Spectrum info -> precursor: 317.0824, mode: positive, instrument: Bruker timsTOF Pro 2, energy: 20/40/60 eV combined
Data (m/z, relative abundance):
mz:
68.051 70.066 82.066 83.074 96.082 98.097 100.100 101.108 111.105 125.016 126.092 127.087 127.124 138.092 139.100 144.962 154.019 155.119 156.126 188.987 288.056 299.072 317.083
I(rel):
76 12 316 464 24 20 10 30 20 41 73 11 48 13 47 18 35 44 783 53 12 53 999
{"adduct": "[M+H]+", "formula": "C14H18Cl2N2O2", "smiles": "CC(Oc1ccc(Cl)cc1Cl)C(=O)N1CCC(CN)C1", "name": "1-[3-(aminomethyl)pyrrolidin-1-yl]-2-(2,4-dichlorophenoxy)propan-1-one"}
